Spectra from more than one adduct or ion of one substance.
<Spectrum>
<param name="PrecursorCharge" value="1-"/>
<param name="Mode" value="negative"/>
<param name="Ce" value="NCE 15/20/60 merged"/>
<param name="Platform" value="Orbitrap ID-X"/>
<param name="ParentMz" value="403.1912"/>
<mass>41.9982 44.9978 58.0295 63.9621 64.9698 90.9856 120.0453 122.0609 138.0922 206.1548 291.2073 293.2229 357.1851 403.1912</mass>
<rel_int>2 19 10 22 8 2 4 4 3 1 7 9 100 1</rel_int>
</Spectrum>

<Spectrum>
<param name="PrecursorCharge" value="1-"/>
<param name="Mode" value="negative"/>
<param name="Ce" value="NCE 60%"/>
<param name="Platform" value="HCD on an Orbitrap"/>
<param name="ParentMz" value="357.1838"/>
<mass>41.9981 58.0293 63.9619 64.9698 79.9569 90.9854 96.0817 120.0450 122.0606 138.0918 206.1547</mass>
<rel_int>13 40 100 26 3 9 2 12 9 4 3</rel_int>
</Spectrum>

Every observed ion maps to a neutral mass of 358.1930 from 403.1912 as [M+HCOO]-, 358.1911 from 357.1838 as [M-H]-.
Which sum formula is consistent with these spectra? C17H30N2O4S
Top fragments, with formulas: from the [M-H]- precursor, 120.0450 C7H6NO-; 64.9698 HO2S-; 63.9619 O2S-; 58.0293 C2H4NO-; 41.9981 CNO-
Structure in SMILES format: CC(=O)N1CC2(C1)C(C(=O)NC(C)(C)CC(C)(C)C)CCS2(=O)=O
